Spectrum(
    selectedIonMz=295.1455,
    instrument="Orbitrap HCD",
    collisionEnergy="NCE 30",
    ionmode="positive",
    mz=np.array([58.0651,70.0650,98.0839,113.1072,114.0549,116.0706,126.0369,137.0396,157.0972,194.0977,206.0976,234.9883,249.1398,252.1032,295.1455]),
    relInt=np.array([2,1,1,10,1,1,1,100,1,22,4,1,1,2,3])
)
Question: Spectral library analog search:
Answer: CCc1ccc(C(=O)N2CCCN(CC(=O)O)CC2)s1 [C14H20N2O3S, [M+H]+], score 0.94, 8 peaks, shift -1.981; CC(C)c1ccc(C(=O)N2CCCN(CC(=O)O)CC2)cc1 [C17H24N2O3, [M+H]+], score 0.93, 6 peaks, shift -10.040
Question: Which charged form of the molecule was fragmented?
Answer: [M+H]+
Question: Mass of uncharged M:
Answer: 294.1380
Question: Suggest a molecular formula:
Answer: C15H19FN2O3
Question: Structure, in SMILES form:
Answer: O=C(c1ccc(F)c(C)c1)N1CCCN(CC(=O)O)CC1
Question: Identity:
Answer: 2-[4-(4-fluoro-3-methylbenzoyl)-1,4-diazepan-1-yl]acetic acid
